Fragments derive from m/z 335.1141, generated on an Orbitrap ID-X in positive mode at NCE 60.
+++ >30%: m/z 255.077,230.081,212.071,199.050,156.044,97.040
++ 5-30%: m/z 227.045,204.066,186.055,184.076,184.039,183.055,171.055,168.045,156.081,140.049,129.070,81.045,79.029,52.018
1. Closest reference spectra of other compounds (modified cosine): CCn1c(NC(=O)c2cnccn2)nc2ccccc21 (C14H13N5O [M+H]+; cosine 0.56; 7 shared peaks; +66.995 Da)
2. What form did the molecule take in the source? [M+H]+
3. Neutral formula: C18H14N4O3
4. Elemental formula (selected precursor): C18H15N4O3+
5. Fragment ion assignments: 255.077 C14H11N2O3+, 212.071 C13H10NO2+, 199.050 C11H7N2O2+
6. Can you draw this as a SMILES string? O=C(Nc1cccc(-c2ccc3c(c2)OCCO3)n1)c1cnccn1
